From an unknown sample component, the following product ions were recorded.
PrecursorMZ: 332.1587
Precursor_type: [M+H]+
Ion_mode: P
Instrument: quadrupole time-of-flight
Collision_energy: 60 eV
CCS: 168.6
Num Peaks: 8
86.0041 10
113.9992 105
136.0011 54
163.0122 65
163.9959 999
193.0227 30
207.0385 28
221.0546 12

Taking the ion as [M+H]+, the neutral mass is 332.1587 - 1.0073 = 331.1514 Da.
43 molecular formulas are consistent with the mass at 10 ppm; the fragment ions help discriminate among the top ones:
C15H20F3N3O2 +2.0 ppm, 100%
C11H22N7O3P -2.3 ppm, 99%
C12H22ClN7O2 -2.8 ppm, 99%
Equal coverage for C15H20F3N3O2 and C11H22N7O3P in the MS/MS; the formula we report is C15H20F3N3O2 (+2.0 ppm, RDBE 6).
Identify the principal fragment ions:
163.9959 C5HF3NO2+, loss of C10H20N2
163.0122 C5H2F3N2O+, loss of C10H19NO
136.0011 C4HF3NO+, loss of C11H20N2O
Annotation: O=C(c1ncoc1C(F)(F)F)N1CCCN(C2CCCC2)CC1, C15H20F3N3O2
